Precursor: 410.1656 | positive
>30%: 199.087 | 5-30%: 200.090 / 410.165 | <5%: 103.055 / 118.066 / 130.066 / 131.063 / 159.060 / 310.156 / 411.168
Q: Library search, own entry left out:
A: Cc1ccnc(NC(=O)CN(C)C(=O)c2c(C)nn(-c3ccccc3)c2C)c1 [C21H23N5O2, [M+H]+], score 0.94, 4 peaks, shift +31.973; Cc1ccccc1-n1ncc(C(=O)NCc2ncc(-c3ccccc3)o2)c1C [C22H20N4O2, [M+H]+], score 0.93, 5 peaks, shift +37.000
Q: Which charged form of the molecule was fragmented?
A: [M+H]+
Q: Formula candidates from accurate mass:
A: C15H29Cl2N7S (+0.3 ppm), C17H32Cl2F3NS (-0.3 ppm), C19H30Cl2FNO3 (-0.9 ppm), C21H23N5O2S (+2.6 ppm), C10H29ClN7O6P (-5.4 ppm); 136 CHNOPSFCl formulas within 10 ppm
Q: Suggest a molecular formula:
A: C21H23N5O2S
Q: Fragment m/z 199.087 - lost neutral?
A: C9H13N3OS
Q: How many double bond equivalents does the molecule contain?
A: 13
Q: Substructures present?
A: amide; benzene ring; piperidine; pyrazole; thiazole
Q: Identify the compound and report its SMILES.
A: Cc1nn(-c2ccccc2)c(C)c1C(=O)N1CCCC(C(=O)Nc2nccs2)C1
Q: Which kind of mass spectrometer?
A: Bruker timsTOF Pro 2
Q: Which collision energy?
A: stepped 20/40/60 eV
Q: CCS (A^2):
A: 199.6
